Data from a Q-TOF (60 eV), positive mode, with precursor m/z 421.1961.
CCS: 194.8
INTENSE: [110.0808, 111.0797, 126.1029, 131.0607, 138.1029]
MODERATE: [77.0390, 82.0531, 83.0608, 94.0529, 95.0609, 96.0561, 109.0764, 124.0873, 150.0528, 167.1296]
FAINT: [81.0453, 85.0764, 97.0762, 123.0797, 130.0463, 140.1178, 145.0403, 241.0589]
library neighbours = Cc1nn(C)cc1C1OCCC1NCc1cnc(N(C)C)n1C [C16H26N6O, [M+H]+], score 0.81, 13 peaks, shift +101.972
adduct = [M+H]+
formula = C20H23F3N6O
precursor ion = C20H24F3N6O+
fragments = 150.0528 C6H7F3N+; 138.1029 C7H12N3+; 131.0607 C8H7N2+; 126.1029 C6H12N3+; 124.0873 C6H10N3+; 95.0609 C5H7N2+; 82.0531 C4H6N2+; 77.0390 C6H5+
diagnostic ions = 77.0390 = phenyl
smiles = CN(C)c1ncc(CN2CCC(c3nc(-c4ccccc4)no3)(C(F)(F)F)C2)n1C
